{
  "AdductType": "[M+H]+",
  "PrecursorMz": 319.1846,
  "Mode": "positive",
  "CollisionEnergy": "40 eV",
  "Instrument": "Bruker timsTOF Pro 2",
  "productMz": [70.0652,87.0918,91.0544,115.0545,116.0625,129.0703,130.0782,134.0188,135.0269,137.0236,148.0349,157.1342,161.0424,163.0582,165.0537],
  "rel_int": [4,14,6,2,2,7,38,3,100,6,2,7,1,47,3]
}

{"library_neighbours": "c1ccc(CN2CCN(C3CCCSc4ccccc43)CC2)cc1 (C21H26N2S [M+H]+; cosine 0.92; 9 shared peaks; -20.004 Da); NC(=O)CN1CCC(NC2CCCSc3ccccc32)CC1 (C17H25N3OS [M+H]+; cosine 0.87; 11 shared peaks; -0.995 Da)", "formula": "C18H26N2OS", "fragments": "163.0582 C10H11S+, 157.1342 C8H17N2O+, 135.0269 C8H7S+, 130.0782 C10H10+, 87.0918 C4H11N2+", "smiles": "CC(C)C(=O)N1CCC(NC2CCCSc3ccccc32)C1", "name": "2-methyl-1-{3-[(2,3,4,5-tetrahydro-1-benzothiepin-5-yl)amino]pyrrolidin-1-yl}propan-1-one"}
